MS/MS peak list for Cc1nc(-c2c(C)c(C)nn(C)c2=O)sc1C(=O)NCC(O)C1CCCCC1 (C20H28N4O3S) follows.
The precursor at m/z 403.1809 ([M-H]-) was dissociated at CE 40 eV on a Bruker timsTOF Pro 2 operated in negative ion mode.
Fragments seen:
234.071 100 C11H12N3OS-
403.182 33 C20H27N4O3S-
70.996 31
162.067 27
305.134 13
136.023 11
305.124 5
385.171 4 C20H25N4O2S-
CCS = 219.4
